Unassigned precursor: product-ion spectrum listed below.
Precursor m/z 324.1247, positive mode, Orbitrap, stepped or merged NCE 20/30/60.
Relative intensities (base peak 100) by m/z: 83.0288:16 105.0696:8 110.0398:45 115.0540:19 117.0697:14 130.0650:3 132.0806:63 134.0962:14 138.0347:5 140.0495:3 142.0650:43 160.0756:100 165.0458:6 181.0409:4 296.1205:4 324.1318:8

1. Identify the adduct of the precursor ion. [M+H]+
2. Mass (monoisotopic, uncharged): 323.1182
3. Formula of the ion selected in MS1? C17H15FN5O+
4. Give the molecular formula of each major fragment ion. 160.0756 C10H10NO+; 142.0650 C10H8N+; 132.0806 C9H10N+
5. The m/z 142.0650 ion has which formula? C10H8N+
6. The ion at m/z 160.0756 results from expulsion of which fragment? C7H5FN4
7. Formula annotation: C17H14FN5O
8. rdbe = 13
9. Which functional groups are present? amide; benzene ring; aryl fluoride
10. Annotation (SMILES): O=C(c1nnn(-c2ccc(F)cc2)n1)N1CCc2ccccc2C1
